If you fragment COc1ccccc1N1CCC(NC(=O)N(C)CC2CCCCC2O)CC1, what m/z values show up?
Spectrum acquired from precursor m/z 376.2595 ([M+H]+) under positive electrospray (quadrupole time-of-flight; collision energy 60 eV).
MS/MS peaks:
Intense: 190.123	136.077	162.092	134.061	121.053	174.092	233.129	120.045
Moderate: 147.069	188.108	148.076	130.066	146.061	95.086	133.053	131.073
CCS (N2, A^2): 194.7
